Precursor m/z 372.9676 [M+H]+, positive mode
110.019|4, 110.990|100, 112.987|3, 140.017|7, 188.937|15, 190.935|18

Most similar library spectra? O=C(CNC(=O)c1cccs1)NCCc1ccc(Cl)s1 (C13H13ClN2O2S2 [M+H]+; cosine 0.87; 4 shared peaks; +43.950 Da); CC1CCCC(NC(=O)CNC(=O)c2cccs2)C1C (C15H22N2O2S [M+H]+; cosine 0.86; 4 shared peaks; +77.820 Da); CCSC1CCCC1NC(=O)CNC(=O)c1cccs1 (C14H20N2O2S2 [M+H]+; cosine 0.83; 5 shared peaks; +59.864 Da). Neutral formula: C13H13BrN2O2S2. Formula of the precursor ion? C13H14BrN2O2S2+. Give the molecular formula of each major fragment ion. 188.937 C6H6BrS+, 140.017 C6H6NOS+, 110.990 C5H3OS+. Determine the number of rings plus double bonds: 8. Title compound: N-[2-(5-bromothiophen-2-yl)ethyl]-2-[(thiophen-2-yl)formamido]acetamide. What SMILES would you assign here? O=C(CNC(=O)c1cccs1)NCCc1ccc(Br)s1. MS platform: Bruker timsTOF Pro 2. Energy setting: 40 eV. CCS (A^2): 173.2.
